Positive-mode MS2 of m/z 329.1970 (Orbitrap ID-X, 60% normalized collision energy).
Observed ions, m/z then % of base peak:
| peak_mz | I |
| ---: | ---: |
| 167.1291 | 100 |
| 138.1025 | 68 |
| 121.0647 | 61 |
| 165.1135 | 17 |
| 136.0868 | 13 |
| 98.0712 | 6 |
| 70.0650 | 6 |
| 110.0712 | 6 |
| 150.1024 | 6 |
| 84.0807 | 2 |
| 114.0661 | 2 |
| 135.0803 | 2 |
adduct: [M+H]+
formula: C18H24N4O2
smiles: COc1ccc(CCC(=O)N2CCCC(c3n[nH]c(C)n3)C2)cc1
name: 3-(4-METHOXYPHENYL)-1-[3-(5-METHYL-4H-1,2,4-TRIAZOL-3-YL)PIPERIDIN-1-YL]PROPAN-1-ONE
